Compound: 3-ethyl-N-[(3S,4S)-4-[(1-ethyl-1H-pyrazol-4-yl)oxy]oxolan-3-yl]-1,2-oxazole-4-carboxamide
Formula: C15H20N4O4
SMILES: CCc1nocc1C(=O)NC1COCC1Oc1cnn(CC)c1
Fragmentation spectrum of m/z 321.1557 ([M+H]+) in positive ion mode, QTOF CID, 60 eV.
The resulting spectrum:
(68.0131,100) C3H2NO+
(80.0491,10) C5H6N+
(85.0396,23) C3H5N2O+
(95.0249,5) C4H3N2O+
(96.0080,18) C4H2NO2+
(96.0451,7) C5H6NO+
(97.0394,10) C4H5N2O+
(113.0710,20) C5H9N2O+
Ion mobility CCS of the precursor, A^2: 176.1
